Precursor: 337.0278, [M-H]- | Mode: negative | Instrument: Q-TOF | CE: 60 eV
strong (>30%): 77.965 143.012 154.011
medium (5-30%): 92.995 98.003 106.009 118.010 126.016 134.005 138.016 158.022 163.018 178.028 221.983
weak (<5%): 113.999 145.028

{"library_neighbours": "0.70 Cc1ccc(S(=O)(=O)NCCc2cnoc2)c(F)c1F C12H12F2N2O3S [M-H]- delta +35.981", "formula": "C12H10F4N2O3S", "smiles": "c1c(C(F)(F)F)ccc(F)c1S(=O)(=O)NCCc1cnoc1"}
